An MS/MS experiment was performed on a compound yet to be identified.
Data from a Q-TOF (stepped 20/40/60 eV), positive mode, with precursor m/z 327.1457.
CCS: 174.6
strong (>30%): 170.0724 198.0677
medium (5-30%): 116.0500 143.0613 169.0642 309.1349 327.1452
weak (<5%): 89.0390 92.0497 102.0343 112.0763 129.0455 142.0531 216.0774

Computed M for [M+H]+: 327.1457 - 1.0073 = 326.1384
Formula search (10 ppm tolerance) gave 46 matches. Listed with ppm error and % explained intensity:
C10H18N10OS -0.5 ppm, 100%
C17H18N4O3 +1.6 ppm, 100%
C15H23N2O4P -3.4 ppm, 100%
C10H15FN10O2 +6.4 ppm, 100%
Candidate C17H18N4O3 preferred (+1.6 ppm, RDBE 11); candidates such as C10H18N10OS achieve the same coverage only with more heteroatom kinds.
Explaining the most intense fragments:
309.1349 C17H17N4O2+, loss of water (H2O)
198.0677 C11H8N3O+, loss of C6H11NO2
170.0724 C10H8N3+, loss of C7H11NO3
169.0642 C12H9O+, loss of C5H10N4O2
143.0613 C9H7N2+, loss of C8H12N2O3
116.0500 C8H6N+, loss of C9H13N3O3
92.0497 C6H6N+, loss of C11H13N3O3
Assign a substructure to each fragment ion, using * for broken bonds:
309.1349 *C(=O)C1CCCN(C(=O)c2cccc(Nc3cnccn3)c2)C1
198.0677 *C(=O)c1cccc(Nc2cnccn2)c1
170.0724 *c1cccc(Nc2cnccn2)c1
92.0497 *Nc1cccc(*)c1
Identified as O=C(O)C1CCCN(C(=O)c2cccc(Nc3cnccn3)c2)C1 (molecular formula C17H18N4O3).
Note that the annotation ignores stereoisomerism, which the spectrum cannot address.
